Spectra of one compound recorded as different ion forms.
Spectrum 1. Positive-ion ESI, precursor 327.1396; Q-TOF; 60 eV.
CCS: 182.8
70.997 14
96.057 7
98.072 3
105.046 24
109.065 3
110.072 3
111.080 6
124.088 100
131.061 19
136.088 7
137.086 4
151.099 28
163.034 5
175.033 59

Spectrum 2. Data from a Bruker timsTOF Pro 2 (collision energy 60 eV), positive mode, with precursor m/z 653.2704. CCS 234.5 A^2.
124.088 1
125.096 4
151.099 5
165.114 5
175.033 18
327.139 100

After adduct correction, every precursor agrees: 326.1323 from 327.1396 as [M+H]+, 326.1316 from 653.2704 as [2M+H]+.
- What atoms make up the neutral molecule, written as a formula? C16H18N6S
- Exercise: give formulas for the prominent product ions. from the [2M+H]+ precursor, 327.139 C16H19N6S+, 175.033 C9H7N2S+, 165.114 C8H13N4+, 151.099 C7H11N4+, 125.096 C6H11N3+
- What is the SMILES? n1cccc(-c2ncc(CN3CCn4c(CC)nnc4C3)s2)c1
